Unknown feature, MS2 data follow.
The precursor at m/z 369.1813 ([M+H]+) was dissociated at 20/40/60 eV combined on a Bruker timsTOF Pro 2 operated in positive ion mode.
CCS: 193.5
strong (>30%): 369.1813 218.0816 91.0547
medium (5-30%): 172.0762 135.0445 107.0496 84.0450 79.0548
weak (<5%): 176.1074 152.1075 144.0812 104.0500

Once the [M+H]+ adduct is accounted for, M = 369.1813 - 1.0073 = 368.1740 Da.
70 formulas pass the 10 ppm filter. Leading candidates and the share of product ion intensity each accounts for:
C21H24N2O4 +1.1 ppm, 100%
C18H25FN2O5 -2.0 ppm, 100%
C16H25ClN6O2 +3.5 ppm, 100%
C15H25N6O3P +3.9 ppm, 100%
C14H21FN8O3 +5.3 ppm, 100%
Candidate C21H24N2O4 preferred (+1.1 ppm, RDBE 11); candidates such as C18H25FN2O5 achieve the same coverage only with more heteroatom kinds.
Can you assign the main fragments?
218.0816 C12H12NO3+, loss of C9H13NO
172.0762 C11H10NO+, loss of C10H15NO3
144.0812 C10H10N+, loss of C11H15NO4
135.0445 C8H7O2+, loss of C13H18N2O2
107.0496 C7H7O+, loss of C14H18N2O3
104.0500 C7H6N+, loss of C14H19NO4
91.0547 C7H7+, loss of C14H18N2O4; benzyl/tropylium
84.0450 C4H6NO+, loss of C17H19NO3
79.0548 C6H7+, loss of C15H18N2O4
Bond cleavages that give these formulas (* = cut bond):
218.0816 *CC(*)CC(=O)NC(C(=O)O)c1ccccc1
144.0812 *CCN(C*)Cc1ccccc1
135.0445 *C(C(=O)O)c1ccccc1
91.0547 *Cc1ccccc1
The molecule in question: (2S)-2-[2-(4-benzylmorpholin-2-yl)acetamido]-2-phenylacetic acid (C21H24N2O4), SMILES O=C(CC1CN(Cc2ccccc2)CCO1)NC(C(=O)O)c1ccccc1.
